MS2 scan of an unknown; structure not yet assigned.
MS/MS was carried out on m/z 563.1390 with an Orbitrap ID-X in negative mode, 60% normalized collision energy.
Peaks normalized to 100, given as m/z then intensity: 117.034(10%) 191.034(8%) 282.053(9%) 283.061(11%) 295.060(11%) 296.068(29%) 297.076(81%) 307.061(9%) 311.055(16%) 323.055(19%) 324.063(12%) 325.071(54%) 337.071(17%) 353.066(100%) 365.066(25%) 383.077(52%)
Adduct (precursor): [M-H]-. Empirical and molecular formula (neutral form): C26H28O14. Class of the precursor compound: Flavonoids / Flavonoid glycosides. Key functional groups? phenol, alcohol, benzene ring. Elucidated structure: O=c1cc(-c2ccc(O)cc2)oc2c(C3OC(CO)C(O)C(O)C3O)c(O)c(C3OCC(O)C(O)C3O)c(O)c12. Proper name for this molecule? Vicenin-1.
